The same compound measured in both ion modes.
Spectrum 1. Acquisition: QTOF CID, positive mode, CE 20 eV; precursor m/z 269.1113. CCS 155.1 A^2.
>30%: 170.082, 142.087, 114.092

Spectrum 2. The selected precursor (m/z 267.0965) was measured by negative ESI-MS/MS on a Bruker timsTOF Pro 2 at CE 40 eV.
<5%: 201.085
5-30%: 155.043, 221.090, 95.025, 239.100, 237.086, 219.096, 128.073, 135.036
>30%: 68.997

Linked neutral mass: 268.1040 from 269.1113 as [M+H]+; 268.1038 from 267.0965 as [M-H]-
formula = C10H15F3N2O3
fragments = from the [M-H]- precursor, 239.100 C9H14F3N2O2-; 221.090 C9H12F3N2O-; 155.043 C4H6F3N2O-; 95.025 C4H3N2O-; 68.997 CF3-
smiles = FC(F)(F)CNC(=O)CN1CCCCC(O)C1=O
